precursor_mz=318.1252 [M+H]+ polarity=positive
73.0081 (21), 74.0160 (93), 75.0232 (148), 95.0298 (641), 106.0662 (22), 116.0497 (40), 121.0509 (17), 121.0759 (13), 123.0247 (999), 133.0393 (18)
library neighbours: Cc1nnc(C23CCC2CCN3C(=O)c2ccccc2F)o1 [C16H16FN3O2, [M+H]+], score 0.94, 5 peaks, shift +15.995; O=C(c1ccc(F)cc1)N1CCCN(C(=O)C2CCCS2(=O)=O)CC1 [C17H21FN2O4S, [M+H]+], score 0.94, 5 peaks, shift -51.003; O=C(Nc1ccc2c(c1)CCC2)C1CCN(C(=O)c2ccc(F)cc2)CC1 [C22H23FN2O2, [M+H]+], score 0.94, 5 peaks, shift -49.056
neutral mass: 317.1176
formula: C16H16FN3O3
fragments: 123.0247 C7H4FO+, 95.0298 C6H4F+, 75.0232 C6H3+
name: 5-[1-(2-fluorobenzoyl)piperidin-2-yl]-1H-pyrazole-4-carboxylic acid
smiles: O=C(O)c1cn[nH]c1C1CCCCN1C(=O)c1ccccc1F
instrument: Bruker timsTOF Pro 2
collision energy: 60 eV
ccs: 166.7
